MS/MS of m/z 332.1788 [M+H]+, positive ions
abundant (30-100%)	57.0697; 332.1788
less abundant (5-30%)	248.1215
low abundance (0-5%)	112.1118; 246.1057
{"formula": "C18H25N3OS", "fragments": "248.1215 C13H18N3S+; 246.1057 C13H16N3S+; 57.0697 C4H9+", "smiles": "Cc1ccc(C)c2sc(N3CCN(C(=O)C(C)(C)C)CC3)nc12", "instrument": "Orbitrap ID-X", "collision_energy": "NCE 30"}
